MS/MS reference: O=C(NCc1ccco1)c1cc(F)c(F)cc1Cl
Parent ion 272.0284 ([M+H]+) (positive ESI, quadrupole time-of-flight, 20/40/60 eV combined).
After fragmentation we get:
81.0338 [72] / 96.9839 [3] / 146.9813 [11] / 174.9775 [100]
